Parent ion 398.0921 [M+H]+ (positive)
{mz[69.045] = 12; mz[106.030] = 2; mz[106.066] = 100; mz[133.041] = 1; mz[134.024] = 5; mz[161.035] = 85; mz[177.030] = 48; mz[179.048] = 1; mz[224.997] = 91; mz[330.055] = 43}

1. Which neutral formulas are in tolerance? C18H15N5O4S (+0.9 ppm), C13H21ClF4NO4P (+3.9 ppm), C18H18ClF2N3OS (+5.3 ppm), C12H26Cl2NO7P (+6.1 ppm); 183 CHNOPSFCl formulas within 10 ppm
2. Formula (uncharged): C18H15N5O4S
3. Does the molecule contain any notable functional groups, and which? aniline nitrogen; sulfonamide; benzene ring; imidazole; pyrimidine
4. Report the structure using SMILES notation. O=c1[nH]c(=O)c2cc(S(=O)(=O)Nc3ccc(Cn4ccnc4)cc3)ccc2[nH]1
5. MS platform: Bruker timsTOF Pro 2
6. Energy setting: 40 eV
7. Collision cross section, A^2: 187.6
